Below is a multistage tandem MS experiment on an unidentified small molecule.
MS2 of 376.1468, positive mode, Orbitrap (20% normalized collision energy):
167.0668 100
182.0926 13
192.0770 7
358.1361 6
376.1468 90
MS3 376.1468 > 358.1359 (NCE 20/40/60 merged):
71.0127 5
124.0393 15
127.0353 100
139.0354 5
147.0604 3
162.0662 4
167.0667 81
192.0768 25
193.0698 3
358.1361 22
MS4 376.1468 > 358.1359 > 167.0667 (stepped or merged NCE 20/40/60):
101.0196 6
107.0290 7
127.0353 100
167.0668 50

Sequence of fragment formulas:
C19H20F2N3O3+ -(H2O)-> C19H18F2N3O2+ -(C9H9N3O2)-> C10H9F2+
- How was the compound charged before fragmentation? [M+H]+
- Elemental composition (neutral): C19H19F2N3O3
- In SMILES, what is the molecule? O=C(NCc1nc2c(c(=O)[nH]1)COCC2)C1(c2c(F)cccc2F)CCC1
